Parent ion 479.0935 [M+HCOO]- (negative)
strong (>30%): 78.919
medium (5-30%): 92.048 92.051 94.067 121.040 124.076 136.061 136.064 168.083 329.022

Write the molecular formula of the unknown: C19H23BrN4O3. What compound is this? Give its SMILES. CC1(Cn2cc(C(=O)NC3(c4cccc(Br)c4)CCOCC3)nn2)COC1. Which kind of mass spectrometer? Bruker timsTOF Pro 2. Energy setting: 60 eV. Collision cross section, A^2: 208.0.
